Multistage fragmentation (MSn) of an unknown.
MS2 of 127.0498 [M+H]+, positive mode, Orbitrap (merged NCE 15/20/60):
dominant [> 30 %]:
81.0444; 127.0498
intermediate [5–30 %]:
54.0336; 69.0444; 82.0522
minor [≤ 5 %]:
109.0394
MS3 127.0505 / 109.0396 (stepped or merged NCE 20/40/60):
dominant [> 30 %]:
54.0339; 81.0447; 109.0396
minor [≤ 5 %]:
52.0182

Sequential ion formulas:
C5H7N2O2+, minus H2O gives C5H5N2O+
{"formula": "C5H6N2O2", "class": "Amino acids, peptides, and analogues", "name": "1-Imidazoleacetic acid", "smiles": "n1(CC(=O)O)ccnc1"}
